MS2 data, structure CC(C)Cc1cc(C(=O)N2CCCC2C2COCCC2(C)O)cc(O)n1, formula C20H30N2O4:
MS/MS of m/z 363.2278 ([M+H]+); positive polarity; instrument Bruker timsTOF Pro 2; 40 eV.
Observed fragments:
strong (>30%): 178.0867 [C10H12NO2+]
medium (5-30%): 150.0918 [C9H12NO+] 94.0292 [C5H4NO+]
weak (<5%): 247.1450 [C14H19N2O2+] 122.0971 [C8H12N+] 108.0450 [C6H6NO+] 107.0861 [C8H11+]
Collision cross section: 196.3
